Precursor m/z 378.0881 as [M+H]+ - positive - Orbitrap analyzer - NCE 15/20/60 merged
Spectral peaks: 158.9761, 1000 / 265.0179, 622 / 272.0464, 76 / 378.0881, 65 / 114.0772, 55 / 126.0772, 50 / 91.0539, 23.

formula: C17H17Cl2N5O
smiles: CCn1nnc(NCc2ccccc2OCc2ccc(Cl)cc2Cl)n1
